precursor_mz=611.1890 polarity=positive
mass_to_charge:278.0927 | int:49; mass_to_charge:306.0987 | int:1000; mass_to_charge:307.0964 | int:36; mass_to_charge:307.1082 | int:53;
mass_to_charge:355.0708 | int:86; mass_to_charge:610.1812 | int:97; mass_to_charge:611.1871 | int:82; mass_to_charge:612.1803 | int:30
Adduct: [2M+H]+
Neutral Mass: 305.0913
Formula: C16H11N5O2
Precursor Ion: C32H23N10O4+
Fragments: 306.0987 C16H12N5O2+
Smiles: o1c(C(=O)Nc2cccc(-c3nn[nH]n3)c2)cc2ccccc12
Name: N-[3-(1H-1,2,3,4-tetrazol-5-yl)phenyl]-1-benzofuran-2-carboxamide
Instrument: Bruker timsTOF Pro 2
Collision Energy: 20 eV
Ccs: 230.1
